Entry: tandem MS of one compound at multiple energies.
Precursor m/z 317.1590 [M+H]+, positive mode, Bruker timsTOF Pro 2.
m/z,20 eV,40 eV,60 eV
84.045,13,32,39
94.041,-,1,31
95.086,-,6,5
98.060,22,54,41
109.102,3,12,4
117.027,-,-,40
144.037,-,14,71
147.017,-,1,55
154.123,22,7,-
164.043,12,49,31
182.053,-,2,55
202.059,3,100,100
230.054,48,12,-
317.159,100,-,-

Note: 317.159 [C14H20F3N4O+] is the top peak at low CE, replaced by 202.059 [C8H7F3N3+] once the energy is high.
formula	C14H19F3N4O
smiles	CC(C)(C)C1NC(=O)CCC1Nc1nccc(C(F)(F)F)n1
name	(5R,6S)-6-tert-butyl-5-{[4-(trifluoromethyl)pyrimidin-2-yl]amino}piperidin-2-one
